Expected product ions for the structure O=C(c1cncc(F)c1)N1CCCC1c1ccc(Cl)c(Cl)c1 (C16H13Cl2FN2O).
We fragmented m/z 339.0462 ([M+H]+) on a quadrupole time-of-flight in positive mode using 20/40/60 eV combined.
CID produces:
strong (>30%): 126.035 [C6H5FNO+] 214.019 [C10H10Cl2N+] 339.047 [C16H14Cl2FN2O+]
medium (5-30%): 74.041 97.033 [C5H4FN+] 98.041 [C5H5FN+] 129.070 [C10H9+]
weak (<5%): 96.025 [C5H3FN+] 162.024 164.039 [C10H9Cl+] 171.972 [C7H4Cl2N+]
CCS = 172.8
